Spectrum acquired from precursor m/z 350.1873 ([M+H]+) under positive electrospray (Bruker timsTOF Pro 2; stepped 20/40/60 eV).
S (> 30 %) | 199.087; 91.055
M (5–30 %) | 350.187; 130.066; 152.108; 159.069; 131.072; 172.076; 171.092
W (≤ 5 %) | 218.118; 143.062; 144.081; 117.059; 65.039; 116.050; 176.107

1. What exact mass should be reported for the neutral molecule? 349.1790
2. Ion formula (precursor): C21H24N3O2+
3. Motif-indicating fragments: 91.055 = benzyl/tropylium
4. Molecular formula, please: C21H23N3O2
5. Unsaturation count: 12
6. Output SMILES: c1ccc(CN2CCOC(CC(=O)Nc3ccc(CC#N)cc3)C2)cc1
7. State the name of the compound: 2-(4-benzylmorpholin-2-yl)-N-[4-(cyanomethyl)phenyl]acetamide
